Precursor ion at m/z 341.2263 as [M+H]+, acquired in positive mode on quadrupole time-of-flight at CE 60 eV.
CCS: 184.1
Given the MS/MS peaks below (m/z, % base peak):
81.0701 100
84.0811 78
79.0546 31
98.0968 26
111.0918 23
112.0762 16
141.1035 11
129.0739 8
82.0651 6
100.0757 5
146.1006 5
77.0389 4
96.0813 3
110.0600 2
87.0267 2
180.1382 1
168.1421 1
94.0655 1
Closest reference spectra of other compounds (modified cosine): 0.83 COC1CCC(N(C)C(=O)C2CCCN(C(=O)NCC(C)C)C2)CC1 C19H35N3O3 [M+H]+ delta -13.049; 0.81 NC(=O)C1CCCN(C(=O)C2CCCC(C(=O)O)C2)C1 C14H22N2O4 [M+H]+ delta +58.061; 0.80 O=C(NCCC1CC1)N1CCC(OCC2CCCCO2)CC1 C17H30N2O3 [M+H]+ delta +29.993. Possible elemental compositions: C18H32N2O2S (+1.7 ppm), C23H29FO (-3.6 ppm), C10H29ClN10O (-7.1 ppm), C14H28N8S (+9.6 ppm); 26 CHNOPSFCl formulas within 10 ppm. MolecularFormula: C18H32N2O2S. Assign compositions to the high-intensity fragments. 111.0918 C6H11N2+; 98.0968 C6H12N+; 84.0811 C5H10N+; 81.0701 C6H9+; 79.0546 C6H7+. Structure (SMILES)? C1CCC(SC)CC1NC(=O)C1CCCN(C(=O)C(C)(C)C)C1.
